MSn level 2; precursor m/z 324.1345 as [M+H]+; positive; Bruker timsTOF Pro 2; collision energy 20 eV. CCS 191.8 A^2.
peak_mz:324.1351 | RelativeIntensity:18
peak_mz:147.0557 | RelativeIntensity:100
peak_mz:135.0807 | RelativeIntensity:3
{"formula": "C18H17N3O3", "fragments": "147.0557 C8H7N2O+", "smiles": "c1ccc(C(C)NC(=O)c2cc(-c3cccnc3)on2)c(OC)c1"}
